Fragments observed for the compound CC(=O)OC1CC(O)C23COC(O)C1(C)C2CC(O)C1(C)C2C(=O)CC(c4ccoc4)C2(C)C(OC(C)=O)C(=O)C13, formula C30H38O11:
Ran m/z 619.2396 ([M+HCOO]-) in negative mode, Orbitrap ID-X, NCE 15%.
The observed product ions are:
strong (>30%): 513.213 [C28H33O9-]
medium (5-30%): 59.013 [C2H3O2-] 573.234 [C30H37O11-]
